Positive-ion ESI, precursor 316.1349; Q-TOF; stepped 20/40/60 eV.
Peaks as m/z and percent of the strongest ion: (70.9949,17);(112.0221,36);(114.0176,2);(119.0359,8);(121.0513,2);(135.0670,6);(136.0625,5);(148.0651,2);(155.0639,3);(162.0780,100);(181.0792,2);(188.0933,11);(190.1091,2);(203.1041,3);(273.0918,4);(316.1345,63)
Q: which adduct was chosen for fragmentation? [M+H]+
What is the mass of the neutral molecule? 315.1266
Major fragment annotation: 188.0933 C9H10N5+, 162.0780 C7H8N5+, 112.0221 C5H6NS+
Identify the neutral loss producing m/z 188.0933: C5H8N2S
Molecular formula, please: C14H17N7S
Proposed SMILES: Cc1nc(CN2CCN(c3ncnc4nc[nH]c34)CC2)cs1
